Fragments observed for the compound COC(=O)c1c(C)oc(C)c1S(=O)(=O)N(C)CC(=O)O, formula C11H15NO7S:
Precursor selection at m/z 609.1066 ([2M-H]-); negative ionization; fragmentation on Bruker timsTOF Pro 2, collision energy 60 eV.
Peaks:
strong (>30%): 153.056
medium (5-30%): 88.040 79.018 217.018
weak (<5%): 164.071
CCS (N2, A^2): 222.5
